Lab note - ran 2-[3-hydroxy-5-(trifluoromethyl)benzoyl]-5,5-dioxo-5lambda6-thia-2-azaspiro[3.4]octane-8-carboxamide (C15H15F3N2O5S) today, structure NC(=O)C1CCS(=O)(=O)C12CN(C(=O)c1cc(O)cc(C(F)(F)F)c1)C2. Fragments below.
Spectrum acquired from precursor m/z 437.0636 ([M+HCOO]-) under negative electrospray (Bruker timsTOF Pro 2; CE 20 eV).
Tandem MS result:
moz: [204.0277, 325.0807, 327.0957, 391.0592]
ab: [10, 13, 8, 100]
Collision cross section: 199.4
